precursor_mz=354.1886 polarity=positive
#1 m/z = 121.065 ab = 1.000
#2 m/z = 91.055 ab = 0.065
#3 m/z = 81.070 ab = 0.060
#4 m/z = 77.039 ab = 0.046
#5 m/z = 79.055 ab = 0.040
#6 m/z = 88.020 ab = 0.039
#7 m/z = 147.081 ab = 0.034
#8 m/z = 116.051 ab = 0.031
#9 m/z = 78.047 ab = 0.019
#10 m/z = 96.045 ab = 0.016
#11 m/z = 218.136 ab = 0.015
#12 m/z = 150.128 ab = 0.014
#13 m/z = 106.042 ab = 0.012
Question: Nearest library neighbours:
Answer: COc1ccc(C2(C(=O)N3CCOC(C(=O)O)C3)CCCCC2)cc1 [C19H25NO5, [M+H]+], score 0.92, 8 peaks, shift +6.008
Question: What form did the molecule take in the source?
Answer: [M+H]+
Question: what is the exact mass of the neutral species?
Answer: 353.1803
Question: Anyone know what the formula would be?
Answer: C19H25F2NO3
Question: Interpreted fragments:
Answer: 121.065 C8H9O+, 91.055 C4H8FO+, 88.020 C3H3FNO+, 81.070 C6H9+, 77.039 C3H6FO+
Question: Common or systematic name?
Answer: (3S)-3-(difluoromethoxy)-1-[1-(4-methoxyphenyl)cyclohexanecarbonyl]pyrrolidine
Question: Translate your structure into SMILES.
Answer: COc1ccc(C2(C(=O)N3CCC(OC(F)F)C3)CCCCC2)cc1
Question: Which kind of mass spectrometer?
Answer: Bruker timsTOF Pro 2
Question: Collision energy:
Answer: 60 eV
